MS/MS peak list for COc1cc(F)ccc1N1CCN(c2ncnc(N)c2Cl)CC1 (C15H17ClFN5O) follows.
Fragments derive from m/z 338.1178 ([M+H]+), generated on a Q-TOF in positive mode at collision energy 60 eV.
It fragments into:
100.9908 30
109.0453 16 C7H6F+
109.0639 51 C7H9O+
127.0062 15
136.0560 16 C8H7FN+
138.0353 100 C7H5FNO+
144.0328 61
171.0435 45 C6H8ClN4+
